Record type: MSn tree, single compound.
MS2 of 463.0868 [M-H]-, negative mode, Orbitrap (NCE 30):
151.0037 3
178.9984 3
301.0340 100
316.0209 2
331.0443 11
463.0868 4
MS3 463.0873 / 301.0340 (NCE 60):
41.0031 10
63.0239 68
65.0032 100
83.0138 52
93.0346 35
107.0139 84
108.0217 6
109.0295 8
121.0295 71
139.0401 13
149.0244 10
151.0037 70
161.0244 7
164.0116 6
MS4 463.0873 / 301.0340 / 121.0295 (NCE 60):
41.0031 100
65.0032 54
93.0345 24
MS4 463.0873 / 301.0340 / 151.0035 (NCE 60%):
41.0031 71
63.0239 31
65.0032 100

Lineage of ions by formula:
C21H19O12-, minus C6H10O5 gives C15H9O7-, minus C8H4O5 gives C7H5O2-
1. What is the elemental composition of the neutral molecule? C21H20O12
2. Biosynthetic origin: Shikimates and Phenylpropanoids; Flavonoids; Flavonols
3. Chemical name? quercetin-3'-glucoside
4. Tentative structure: OC1C(CO)OC(Oc2cc(-c3oc4cc(O)cc(O)c4c(=O)c3O)ccc2O)C(O)C1O
5. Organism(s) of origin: Gossypium hirsutum, Gossypium arboreum
